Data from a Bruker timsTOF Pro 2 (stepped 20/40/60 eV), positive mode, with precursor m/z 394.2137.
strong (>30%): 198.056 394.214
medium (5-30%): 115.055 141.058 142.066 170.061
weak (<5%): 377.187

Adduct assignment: [M+H]+
What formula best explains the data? C23H27N3O3
Detected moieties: amide; benzene ring; pyridine; piperidine
Output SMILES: NC(=O)CC1CCC2CN(C(=O)c3ccc(Oc4cccnc4)cc3)CCC2C1
